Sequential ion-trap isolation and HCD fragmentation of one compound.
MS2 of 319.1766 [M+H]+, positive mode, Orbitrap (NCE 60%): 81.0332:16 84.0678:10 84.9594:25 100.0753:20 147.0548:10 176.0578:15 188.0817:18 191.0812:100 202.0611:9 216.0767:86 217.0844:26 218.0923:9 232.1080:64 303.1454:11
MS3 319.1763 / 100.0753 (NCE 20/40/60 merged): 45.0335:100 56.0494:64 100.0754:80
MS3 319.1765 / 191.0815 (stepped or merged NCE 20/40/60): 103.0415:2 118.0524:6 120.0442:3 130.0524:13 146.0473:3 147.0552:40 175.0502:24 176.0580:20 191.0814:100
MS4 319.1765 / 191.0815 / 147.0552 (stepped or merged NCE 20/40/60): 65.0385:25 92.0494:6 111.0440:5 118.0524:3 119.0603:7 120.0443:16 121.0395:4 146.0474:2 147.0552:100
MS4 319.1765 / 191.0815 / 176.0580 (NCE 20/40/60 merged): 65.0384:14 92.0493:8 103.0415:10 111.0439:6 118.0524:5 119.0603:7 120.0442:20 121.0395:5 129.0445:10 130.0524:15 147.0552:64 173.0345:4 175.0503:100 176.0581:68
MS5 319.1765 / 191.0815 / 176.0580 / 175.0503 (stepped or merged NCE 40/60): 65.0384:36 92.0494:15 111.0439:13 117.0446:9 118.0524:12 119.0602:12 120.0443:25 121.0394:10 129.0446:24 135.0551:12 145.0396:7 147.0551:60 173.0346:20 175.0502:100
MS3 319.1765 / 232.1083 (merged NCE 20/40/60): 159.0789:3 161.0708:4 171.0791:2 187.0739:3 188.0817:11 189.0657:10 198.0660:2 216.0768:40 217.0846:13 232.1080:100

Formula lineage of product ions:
C16H23N4O3+, minus C11H13N3O2 gives C5H10NO+
C16H23N4O3+, minus C6H12N2O gives C10H11N2O2+, minus C2H4O gives C8H7N2O+
C16H23N4O3+, minus C6H12N2O gives C10H11N2O2+, minus CH3 gives C9H8N2O2+, minus H gives C9H7N2O2+
C16H23N4O3+, minus C4H9NO gives C12H14N3O2+
formula	C16H22N4O3
smiles	COc1cc2ncnc(N3CCN(CCO)CC3)c2cc1OC
name	2-[4-(6,7-dimethoxyquinazolin-4-yl)piperazin-1-yl]ethan-1-ol
